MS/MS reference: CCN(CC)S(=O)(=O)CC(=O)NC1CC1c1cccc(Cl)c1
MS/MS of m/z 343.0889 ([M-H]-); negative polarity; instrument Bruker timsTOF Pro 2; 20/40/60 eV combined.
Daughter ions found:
               m/z  RelativeIntensity                ion
--------------------------------------------------------
           343.090                 13     C15H20ClN2O3S-
           270.000                 19       C11H9ClNO3S-
           222.032                 25
           206.037                  4         C11H9ClNO-
           192.022                100         C10H7ClNO-
           150.060                 71         C5H12NO2S-
           136.044                 40         C4H10NO2S-
           122.028                 57          C3H8NO2S-
           107.005                  3          C2H5NO2S-
            78.986                 57            CH3O2S-
            63.963                 16               O2S-
Collision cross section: 182.3
